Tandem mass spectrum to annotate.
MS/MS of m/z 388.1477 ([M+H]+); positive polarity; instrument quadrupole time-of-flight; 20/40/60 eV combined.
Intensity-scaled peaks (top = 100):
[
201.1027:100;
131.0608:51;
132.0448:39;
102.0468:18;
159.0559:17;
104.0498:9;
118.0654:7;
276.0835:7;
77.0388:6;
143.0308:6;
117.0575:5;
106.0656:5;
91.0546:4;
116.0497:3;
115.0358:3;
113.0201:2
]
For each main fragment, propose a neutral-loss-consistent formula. 276.0835 C15H12F2NO2+; 201.1027 C12H13N2O+; 143.0308 C7H5F2O+; 132.0448 C8H6NO+; 131.0608 C8H7N2+; 118.0654 C8H8N+; 104.0498 C7H6N+; 77.0388 C6H5+
Formula: C20H19F2N3O3
Double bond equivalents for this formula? 12
Structure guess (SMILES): CCCc1nc(C(NC(=O)COc2ccc(F)cc2F)c2ccccc2)no1
